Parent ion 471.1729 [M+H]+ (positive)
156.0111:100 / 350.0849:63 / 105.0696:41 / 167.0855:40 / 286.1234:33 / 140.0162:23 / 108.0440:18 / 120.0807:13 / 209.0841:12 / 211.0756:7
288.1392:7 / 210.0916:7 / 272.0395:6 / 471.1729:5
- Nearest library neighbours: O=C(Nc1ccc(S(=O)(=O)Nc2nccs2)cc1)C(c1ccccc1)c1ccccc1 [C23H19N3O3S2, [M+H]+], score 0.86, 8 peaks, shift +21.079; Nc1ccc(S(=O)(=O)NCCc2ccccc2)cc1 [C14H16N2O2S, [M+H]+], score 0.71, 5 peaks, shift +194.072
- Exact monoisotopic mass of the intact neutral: 470.1664
- Possible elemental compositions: C13H32Cl2N6O8 (-0.5 ppm), C28H26N2O3S (-1.7 ppm), C22H31ClN2O5S (+3.0 ppm); 155 CHNOPSFCl formulas within 5 ppm
- What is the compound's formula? C28H26N2O3S
- Proposed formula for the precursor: C28H27N2O3S+
- MS2 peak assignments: 350.0849 C20H16NO3S+; 286.1234 C20H16NO+; 167.0855 C13H11+; 156.0111 C6H6NO2S+; 105.0696 C8H9+
- Degree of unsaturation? 17
- Connectivity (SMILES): O=C(Nc1ccc(S(=O)(=O)NCCc2ccccc2)cc1)C(c1ccccc1)c1ccccc1
- Instrument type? Orbitrap ID-X
- CE: 30% (normalized)
